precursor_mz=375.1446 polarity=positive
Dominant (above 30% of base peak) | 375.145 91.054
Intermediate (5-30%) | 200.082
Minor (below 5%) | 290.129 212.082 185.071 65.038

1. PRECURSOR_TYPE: [M+H]+
2. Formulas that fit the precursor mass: C9H18F4N10S (+0.1 ppm), C15H19N8O2P (+1.2 ppm), C21H18N4O3 (-1.5 ppm), C15H32Cl2N2S2 (-2.9 ppm); 55 CHNOPSFCl formulas within 5 ppm
3. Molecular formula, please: C21H18N4O3
4. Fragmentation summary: 91.054 C7H7+
5. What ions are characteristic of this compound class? 91.054 = benzyl/tropylium
6. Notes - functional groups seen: ester; benzene ring; pyrazole; pyrimidine
7. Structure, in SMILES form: Cc1ccccc1-n1ncc2c(=O)n(CC(=O)OCc3ccccc3)cnc21
8. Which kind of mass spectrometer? Orbitrap ID-X
9. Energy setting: stepped or merged NCE 20/45/60
